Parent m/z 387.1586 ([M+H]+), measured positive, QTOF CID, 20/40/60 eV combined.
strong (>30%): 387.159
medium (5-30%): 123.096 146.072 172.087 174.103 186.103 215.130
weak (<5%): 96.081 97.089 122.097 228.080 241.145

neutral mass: 386.1510
precursor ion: C20H24ClN4O2+
fragments: 215.130 C12H15N4+; 186.103 C11H12N3+; 174.103 C10H12N3+; 172.087 C10H10N3+; 146.072 C8H8N3+
formula: C20H23ClN4O2
rdbe: 11
groups: alcohol; tertiary amine; benzene ring; pyridine; piperidine; aryl chloride
smiles: OC(COc1ccc(Cl)cc1)CN1CCCC(c2nnc3ccccn23)C1
